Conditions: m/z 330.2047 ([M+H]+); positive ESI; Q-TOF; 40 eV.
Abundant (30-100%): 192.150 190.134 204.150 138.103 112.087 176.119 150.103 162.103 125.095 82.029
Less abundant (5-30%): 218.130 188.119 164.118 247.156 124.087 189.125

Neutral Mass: 329.1964
Formula: C16H23N7O
Precursor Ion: C16H24N7O+
Fragments: 204.150 C12H18N3+, 192.150 C11H18N3+, 190.134 C11H16N3+
Smiles: CC(C)c1n[nH]c(C2CN(C(=O)c3cnnn3C)CC2C2CC2)n1
